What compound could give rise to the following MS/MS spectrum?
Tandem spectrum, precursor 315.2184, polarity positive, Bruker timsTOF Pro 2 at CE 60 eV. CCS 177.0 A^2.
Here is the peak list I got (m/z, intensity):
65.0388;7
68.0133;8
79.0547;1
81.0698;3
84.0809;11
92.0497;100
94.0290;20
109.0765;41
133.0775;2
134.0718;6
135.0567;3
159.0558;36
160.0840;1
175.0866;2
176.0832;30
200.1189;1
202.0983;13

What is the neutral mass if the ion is [M+H]+? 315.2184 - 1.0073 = 314.2111 Da.
Note: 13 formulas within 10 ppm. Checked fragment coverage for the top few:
C18H26N4O +1.5 ppm, 87%
C15H27FN4O2 -2.2 ppm, 69%
C16H31N2O2P -3.8 ppm, 67%
C11H23FN10 +6.4 ppm, 60%
C15H30N4OS -9.3 ppm, 67%
Fragment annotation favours C18H26N4O, with a +1.5 ppm error and RDBE of 8.
Subformula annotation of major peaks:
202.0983 C11H12N3O+, loss of C7H15N
176.0832 C9H10N3O+, loss of C9H17N
159.0558 C9H7N2O+, loss of C9H20N2
134.0718 C7H8N3+, loss of C11H19NO
84.0809 C5H10N+, loss of C13H17N3O; tetrahydropyridinium (piperidine type)
65.0388 C5H5+, loss of C13H22N4O
So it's n1c(NC2CC(C)(C)NC(C)(C)C2)cc(=O)n2cc(C)ccc12, which fits C18H26N4O.
